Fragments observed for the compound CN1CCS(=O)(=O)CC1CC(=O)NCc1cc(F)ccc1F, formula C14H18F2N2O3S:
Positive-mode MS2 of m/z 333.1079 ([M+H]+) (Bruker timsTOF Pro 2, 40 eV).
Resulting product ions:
148.043	999	C5H10NO2S+
150.040	57
82.065	56	C5H8N+
120.012	48	C3H6NO2S+
83.073	48	C5H9N+
84.081	46	C5H10N+
127.036	34	C7H5F2+
CCS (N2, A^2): 176.2
